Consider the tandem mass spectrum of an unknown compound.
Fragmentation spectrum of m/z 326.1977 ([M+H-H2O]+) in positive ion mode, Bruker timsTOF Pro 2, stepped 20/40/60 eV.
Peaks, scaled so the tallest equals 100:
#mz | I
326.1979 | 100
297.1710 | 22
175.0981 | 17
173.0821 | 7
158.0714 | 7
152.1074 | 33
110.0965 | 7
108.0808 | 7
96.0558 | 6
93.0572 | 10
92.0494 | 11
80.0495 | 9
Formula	C18H25N5O2
Smiles	CCC(O)CN1CCN(C(=O)c2cn(C)nc2-c2cccnc2)CC1
